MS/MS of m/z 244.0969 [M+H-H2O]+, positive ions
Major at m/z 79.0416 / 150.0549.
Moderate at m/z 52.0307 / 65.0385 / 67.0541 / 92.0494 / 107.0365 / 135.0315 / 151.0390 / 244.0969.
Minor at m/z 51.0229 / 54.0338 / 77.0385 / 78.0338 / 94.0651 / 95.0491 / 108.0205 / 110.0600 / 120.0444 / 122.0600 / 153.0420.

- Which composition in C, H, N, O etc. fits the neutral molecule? C14H15NO4
- What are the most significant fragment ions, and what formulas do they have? 150.0549 C8H8NO2+; 107.0365 C6H5NO+; 79.0416 C5H5N+; 67.0541 C5H7+; 65.0385 C5H5+
- Suggested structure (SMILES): COc1cc(NC(=O)C2CC=CC2)ccc1C(=O)O
- Best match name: 4-(cyclopent-3-ene-1-amido)-2-methoxybenzoic acid
- Instrument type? Orbitrap ID-X, MSn scans merged into one pseudo-MS2
- CE: stepped or merged NCE 20/30/40/60
